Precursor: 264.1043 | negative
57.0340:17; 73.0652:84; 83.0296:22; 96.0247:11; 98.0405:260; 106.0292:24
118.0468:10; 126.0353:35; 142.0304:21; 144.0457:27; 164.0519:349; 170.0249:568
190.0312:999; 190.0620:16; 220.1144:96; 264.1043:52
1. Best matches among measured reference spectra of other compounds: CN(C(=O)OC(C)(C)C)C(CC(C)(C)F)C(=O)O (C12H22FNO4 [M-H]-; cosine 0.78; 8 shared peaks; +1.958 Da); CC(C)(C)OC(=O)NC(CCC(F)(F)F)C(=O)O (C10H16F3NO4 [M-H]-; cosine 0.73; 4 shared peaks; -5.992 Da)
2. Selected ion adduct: [M-H]-
3. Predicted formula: C11H17F2NO4
4. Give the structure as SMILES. C(=O)(OC(C)(C)C)N1CCC(F)(F)CC1C(=O)O
5. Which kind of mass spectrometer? Orbitrap ID-X
6. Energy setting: NCE 30%
